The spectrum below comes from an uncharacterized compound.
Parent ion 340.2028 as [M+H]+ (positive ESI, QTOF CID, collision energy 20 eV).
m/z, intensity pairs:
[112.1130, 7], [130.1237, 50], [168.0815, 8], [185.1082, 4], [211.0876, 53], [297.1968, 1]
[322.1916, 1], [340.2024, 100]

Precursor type [M+H]+; M(neutral) = 340.2028 - 1.0073 = 339.1955 Da.
We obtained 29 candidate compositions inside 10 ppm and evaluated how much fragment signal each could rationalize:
C11H27FN7O2P +2.2 ppm, 100%
C18H30NO3P -2.4 ppm, 94%
C20H25N3O2 +2.5 ppm, 100%
C19H30ClNO2 -2.9 ppm, 94%
C10H23F2N9O2 +3.7 ppm, 100%
Tied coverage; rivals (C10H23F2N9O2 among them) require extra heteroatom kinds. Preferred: C20H25N3O2, +2.5 ppm, RDBE 10.
Assign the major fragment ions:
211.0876 C13H11N2O+, loss of C7H15NO
185.1082 C12H13N2+, loss of C8H13NO2
168.0815 C12H10N+, loss of C8H16N2O2
130.1237 C7H16NO+, loss of C13H10N2O
112.1130 C7H14N+, loss of C13H12N2O2
Fragment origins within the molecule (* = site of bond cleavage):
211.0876 *C(=O)NCc1cccc(-c2ccccn2)c1
185.1082 *NCc1cccc(-c2ccccn2)c1
168.0815 *Cc1cccc(-c2ccccn2)c1
130.1237 *N1CC(C)OC(C)(C)C1
Hence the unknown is CC1CN(C(=O)NCc2cccc(-c3ccccn3)c2)CC(C)(C)O1, corresponding to C20H25N3O2.
